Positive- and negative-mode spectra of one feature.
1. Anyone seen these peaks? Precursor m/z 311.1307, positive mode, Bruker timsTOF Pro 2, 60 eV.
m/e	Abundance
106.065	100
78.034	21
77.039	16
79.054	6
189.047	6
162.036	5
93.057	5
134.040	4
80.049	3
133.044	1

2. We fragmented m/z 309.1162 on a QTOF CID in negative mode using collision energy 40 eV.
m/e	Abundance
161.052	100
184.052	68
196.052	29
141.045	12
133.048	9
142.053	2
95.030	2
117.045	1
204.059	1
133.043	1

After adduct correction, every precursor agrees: 310.1234 from 311.1307 as [M+H]+; 310.1235 from 309.1162 as [M-H]-.
Determine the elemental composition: C17H15FN4O
Exercise: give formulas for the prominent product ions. from the [M+H]+ precursor, 189.047 C10H6FN2O+; 106.065 C7H8N+; 79.054 C6H7+; 78.034 C5H4N+; 77.039 C6H5+
Top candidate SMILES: O=C(NCCc1cccnc1)c1c[nH]nc1-c1ccccc1F
